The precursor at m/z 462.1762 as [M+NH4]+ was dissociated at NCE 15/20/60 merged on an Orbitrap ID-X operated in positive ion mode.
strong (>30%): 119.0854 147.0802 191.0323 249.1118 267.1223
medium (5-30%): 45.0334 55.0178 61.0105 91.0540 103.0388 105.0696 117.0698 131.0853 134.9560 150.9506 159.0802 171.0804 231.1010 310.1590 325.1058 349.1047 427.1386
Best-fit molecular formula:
C24H25FO5S
Does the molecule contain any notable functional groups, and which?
alcohol, benzene ring, thiophene, aryl fluoride
Which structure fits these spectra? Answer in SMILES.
Cc1ccc(C2OC(CO)C(O)C(O)C2O)cc1Cc1ccc(-c2ccc(F)cc2)s1
Compound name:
Canagliflozin
